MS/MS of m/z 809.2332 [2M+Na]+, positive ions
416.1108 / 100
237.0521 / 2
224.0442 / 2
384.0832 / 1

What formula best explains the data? C22H19NO6. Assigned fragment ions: 416.1108 C22H19NNaO6+. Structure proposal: COC(=O)c1ccc2ccccc2c1OCC(=O)Nc1ccc2c(c1)OCCO2. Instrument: Bruker timsTOF Pro 2. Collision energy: 40 eV. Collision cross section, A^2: 282.3.
